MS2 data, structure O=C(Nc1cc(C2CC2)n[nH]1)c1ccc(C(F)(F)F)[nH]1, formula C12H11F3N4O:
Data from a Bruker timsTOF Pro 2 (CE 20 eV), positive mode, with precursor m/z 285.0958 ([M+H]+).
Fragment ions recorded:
strong (>30%): 150.067 [C7H8N3O+] 285.096 [C12H12F3N4O+]
medium (5-30%): 124.087 [C6H10N3+] 267.086 [C12H10F3N4+]
weak (<5%): 122.035 [C5H4N3O+]
